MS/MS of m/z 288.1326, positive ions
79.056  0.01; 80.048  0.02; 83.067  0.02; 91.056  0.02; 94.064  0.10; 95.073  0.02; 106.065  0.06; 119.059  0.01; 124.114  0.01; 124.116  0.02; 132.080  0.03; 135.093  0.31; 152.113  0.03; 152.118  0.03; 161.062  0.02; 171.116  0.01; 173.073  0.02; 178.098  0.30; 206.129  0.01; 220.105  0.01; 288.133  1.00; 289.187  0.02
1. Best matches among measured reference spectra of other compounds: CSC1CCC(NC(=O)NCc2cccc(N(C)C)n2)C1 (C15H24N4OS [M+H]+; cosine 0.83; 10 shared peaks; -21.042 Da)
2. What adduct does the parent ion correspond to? [M+Na]+
3. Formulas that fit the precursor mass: C13H19N3O3 (+2.8 ppm), C8H20ClN7O (+6.0 ppm), C7H20N7O2P (+6.7 ppm), C13H22ClF2N (+9.4 ppm), C10H23N3O3S (-9.9 ppm); 11 CHNOPSFCl formulas within 10 ppm
4. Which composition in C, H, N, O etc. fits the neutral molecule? C13H19N3O3
5. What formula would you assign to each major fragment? 178.098 C9H12N3O+, 135.093 C8H11N2+, 132.080 C9H10N+, 106.065 C7H8N+, 94.064 C6H8N+
6. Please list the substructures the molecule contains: amide
7. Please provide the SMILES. C1CC1C(=O)NC1(c2nc(CC)no2)CCOCC1
8. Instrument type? Bruker timsTOF Pro 2
9. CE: stepped 20/40/60 eV
10. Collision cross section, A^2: 170.7
